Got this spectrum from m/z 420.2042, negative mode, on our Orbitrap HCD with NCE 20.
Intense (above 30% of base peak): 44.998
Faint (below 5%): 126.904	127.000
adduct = [M+HCOO]-
candidate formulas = C22H25N5O (+0.2 ppm), C14H26F5N5O (+0.7 ppm), C18H30FNO6 (+0.7 ppm), C11H28ClF2N9O (-3.6 ppm); 23 CHNOPSFCl formulas within 5 ppm
formula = C22H25N5O
rdbe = 13
smiles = Cc1cncn1C1CCN(C(=O)c2cn(CCCC#N)c3ccccc23)CC1
